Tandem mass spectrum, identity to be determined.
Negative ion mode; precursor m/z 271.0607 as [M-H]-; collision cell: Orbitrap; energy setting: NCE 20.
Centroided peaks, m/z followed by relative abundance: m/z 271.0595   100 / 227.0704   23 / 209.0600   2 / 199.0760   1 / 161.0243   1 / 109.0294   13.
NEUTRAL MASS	272.0685
PRECURSOR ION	C15H11O5-
FRAGMENTS	227.0704 C14H11O3-; 109.0294 C6H5O2-
NEUTRAL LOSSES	CO2 (carbon dioxide) to 227.0704
FORMULA	C15H12O5
RDBE	10
CLASS	Benzofurans / Benzofuranones
GROUPS	lactone; phenol; benzene ring
SMILES	Cc1cc(O)c2c(c1)C(=O)OC2c1c(O)cccc1O
NAME	3-(2,6-dihydroxyphenyl)-4-hydroxy-6-methyl-3H-2-benzofuran-1-one
